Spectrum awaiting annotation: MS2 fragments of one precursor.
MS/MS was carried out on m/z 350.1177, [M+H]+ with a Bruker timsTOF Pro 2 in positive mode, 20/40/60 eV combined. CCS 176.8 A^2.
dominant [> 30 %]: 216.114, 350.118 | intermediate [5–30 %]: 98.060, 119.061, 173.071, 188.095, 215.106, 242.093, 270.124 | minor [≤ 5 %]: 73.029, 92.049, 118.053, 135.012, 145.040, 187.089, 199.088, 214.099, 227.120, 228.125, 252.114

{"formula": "C16H19N3O4S", "smiles": "c1(CC)cc(=O)[nH]c(-c2cccc(NC(=O)CCS(C)(=O)=O)c2)n1"}
